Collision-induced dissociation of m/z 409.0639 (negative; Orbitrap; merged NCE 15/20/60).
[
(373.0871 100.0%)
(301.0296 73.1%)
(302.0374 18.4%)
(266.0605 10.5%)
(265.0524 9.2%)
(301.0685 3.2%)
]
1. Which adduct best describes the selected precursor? [M+Cl]-
2. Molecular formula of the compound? C18H16ClFN4O2
3. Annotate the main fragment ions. 373.0871 C18H15ClFN4O2-, 301.0296 C14H7ClFN4O-
4. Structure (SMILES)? Nc1cc2c(Nc3ccc(F)c(Cl)c3)ncnc2cc1OC1CCOC1
